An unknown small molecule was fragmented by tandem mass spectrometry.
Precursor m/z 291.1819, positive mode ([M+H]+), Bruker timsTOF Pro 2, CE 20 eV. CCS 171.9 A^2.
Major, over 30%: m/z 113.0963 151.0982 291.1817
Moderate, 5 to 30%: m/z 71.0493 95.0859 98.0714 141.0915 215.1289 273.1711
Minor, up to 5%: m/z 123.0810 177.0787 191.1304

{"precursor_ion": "C15H23N4O2+", "neutral_losses": "H2O (water) to 273.1711", "formula": "C15H22N4O2", "groups": "amide; nitrile; pyrazole", "smiles": "CCC1OCCCC1C(=O)Nc1cc(C)n(CCC#N)n1", "name": "N-[1-(2-cyanoethyl)-5-methyl-1H-pyrazol-3-yl]-2-ethyloxane-3-carboxamide"}
